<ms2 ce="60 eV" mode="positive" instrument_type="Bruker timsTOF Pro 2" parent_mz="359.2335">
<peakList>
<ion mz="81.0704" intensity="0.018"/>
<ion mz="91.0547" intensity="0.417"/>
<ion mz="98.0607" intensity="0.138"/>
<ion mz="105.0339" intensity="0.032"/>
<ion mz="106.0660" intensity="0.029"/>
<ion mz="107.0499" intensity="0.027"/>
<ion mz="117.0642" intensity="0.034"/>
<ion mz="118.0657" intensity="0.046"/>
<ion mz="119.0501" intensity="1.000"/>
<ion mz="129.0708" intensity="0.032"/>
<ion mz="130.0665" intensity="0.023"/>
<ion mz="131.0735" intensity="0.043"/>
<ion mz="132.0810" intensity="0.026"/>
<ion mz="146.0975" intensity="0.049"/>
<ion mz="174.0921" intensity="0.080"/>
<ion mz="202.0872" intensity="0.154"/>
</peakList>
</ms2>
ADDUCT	[M+H]+
FORMULA	C21H30N2O3
SMILES	O=C(NCC1(CCO)CCCCC1)c1cccc(CN2CCCC2=O)c1
NAME	N-{[1-(2-hydroxyethyl)cyclohexyl]methyl}-3-[(2-oxopyrrolidin-1-yl)methyl]benzamide
